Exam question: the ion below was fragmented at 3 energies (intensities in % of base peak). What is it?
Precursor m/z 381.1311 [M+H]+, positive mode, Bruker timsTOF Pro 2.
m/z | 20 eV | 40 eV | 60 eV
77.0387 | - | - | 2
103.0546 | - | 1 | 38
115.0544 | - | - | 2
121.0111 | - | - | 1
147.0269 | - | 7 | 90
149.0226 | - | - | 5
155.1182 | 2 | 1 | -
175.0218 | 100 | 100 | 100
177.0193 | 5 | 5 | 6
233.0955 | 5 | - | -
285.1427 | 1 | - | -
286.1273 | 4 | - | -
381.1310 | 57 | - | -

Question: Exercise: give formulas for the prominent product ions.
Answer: 175.0218 C10H7OS+, 147.0269 C9H7S+
Question: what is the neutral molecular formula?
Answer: C18H24N2O3S2
Question: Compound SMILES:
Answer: c1c(C(=O)N2CCCCC2CCNS(C)(=O)=O)sc2ccc(C)cc12
